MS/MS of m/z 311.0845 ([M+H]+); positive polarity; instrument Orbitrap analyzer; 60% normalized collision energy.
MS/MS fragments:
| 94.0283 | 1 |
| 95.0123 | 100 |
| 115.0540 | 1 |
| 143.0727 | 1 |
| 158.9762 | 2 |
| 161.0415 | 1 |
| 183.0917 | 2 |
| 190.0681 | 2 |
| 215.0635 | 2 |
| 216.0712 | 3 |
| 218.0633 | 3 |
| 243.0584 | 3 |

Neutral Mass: 310.0776
Formula: C17H14N2O2S
Fragments: 243.0584 C13H11N2OS+; 95.0123 C5H3O2+
Smiles: Cn1c2c(sc1=NC(=O)c1ccco1)CCc1ccccc1-2
